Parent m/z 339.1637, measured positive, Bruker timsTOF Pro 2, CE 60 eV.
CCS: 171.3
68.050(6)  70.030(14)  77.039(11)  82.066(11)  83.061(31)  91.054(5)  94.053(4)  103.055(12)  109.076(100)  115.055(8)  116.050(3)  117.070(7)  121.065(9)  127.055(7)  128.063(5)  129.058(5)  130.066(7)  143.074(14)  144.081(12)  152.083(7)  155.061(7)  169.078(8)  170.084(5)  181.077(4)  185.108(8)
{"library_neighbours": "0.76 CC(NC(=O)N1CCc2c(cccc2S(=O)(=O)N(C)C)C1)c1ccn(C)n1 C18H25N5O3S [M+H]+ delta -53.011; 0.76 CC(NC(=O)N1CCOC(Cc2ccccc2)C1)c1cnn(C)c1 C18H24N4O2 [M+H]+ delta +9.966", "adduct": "[M+H]+", "candidate_formulas": "C16H20F2N4O2 (+2.9 ppm), C16H28F2OS2 (+4.3 ppm), C11H20F6N4O (+6.8 ppm); 43 CHNOPSFCl formulas within 10 ppm", "formula": "C16H20F2N4O2", "smiles": "CC(NC(=O)NC(C)c1cnn(C)c1)c1cccc(OC(F)F)c1", "name": "1-{1-[3-(difluoromethoxy)phenyl]ethyl}-3-[1-(1-methyl-1H-pyrazol-4-yl)ethyl]urea"}
